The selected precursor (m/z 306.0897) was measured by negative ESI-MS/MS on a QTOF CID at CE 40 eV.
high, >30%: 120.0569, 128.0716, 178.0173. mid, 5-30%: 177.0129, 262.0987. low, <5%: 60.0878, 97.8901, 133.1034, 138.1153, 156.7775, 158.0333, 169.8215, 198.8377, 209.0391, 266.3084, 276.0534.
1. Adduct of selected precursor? [M-H]-
2. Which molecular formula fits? C16H18ClNO3
3. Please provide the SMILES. O=C(O)C1CCN(C(=O)C2CC2c2cccc(Cl)c2)CC1
